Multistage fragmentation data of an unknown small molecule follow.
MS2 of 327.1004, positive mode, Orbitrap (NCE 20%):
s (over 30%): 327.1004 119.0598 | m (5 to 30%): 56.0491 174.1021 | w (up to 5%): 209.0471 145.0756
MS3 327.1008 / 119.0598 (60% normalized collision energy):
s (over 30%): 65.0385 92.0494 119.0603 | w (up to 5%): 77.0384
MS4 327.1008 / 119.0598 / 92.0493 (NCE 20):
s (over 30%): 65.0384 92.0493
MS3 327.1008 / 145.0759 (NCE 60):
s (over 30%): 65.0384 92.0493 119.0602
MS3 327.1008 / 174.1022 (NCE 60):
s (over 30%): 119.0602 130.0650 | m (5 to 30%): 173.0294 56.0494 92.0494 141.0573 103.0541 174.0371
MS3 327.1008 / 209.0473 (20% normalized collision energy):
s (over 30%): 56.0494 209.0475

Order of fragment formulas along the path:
C17H16ClN4O+, minus C10H9ClN2O gives C7H7N2+, minus CHN gives C6H6N+
C17H16ClN4O+, minus C8H7ClN2O gives C9H9N2+
C17H16ClN4O+, minus C7H4ClNO gives C10H12N3+
C17H16ClN4O+, minus C7H6N2 gives C10H10ClN2O+
adduct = [M+H]+
formula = C17H15ClN4O
smiles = c1cc(Cl)cc(NC(=O)N2CC(n3cnc4ccccc43)C2)c1
